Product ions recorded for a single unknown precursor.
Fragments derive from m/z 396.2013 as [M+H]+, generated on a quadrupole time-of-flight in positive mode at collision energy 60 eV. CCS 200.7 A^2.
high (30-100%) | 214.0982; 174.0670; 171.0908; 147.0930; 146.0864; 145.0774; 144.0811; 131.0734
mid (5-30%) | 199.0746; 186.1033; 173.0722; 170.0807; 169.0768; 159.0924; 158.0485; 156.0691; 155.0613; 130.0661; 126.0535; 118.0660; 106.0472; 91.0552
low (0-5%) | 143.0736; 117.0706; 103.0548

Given [M+H]+, one obtains M = 396.2013 - 1.0073 = 395.1940 Da.
formula_candidates=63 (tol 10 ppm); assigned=C19H24F3N5O; error=+1.8 ppm; rdbe=9
Main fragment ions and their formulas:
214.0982 C12H12N3O+, loss of C7H13F3N2
174.0670 C9H8N3O+, loss of C10H17F3N2
171.0908 C11H11N2+, loss of C8H14F3N3O
126.0535 C4H7F3N+, loss of C15H18N4O
106.0472 C4H6F2N+, loss of C15H19FN4O
Substructure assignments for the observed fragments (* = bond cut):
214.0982 *C(=O)Nc1cc(C)n(-c2ccc(C)cc2)n1
171.0908 *c1cc(C)n(-c2ccc(C)cc2)n1
Assigned: 3-methyl-N-[5-methyl-1-(4-methylphenyl)-1H-pyrazol-3-yl]-4-(2,2,2-trifluoroethyl)piperazine-1-carboxamide / C19H24F3N5O / Cc1ccc(-n2nc(NC(=O)N3CCN(CC(F)(F)F)C(C)C3)cc2C)cc1
